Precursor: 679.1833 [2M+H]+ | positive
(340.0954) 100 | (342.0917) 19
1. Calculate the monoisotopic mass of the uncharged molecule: 339.0874
2. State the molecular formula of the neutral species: C16H18ClNO5
3. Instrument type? Bruker timsTOF Pro 2
4. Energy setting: 20 eV
5. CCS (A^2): 242.3
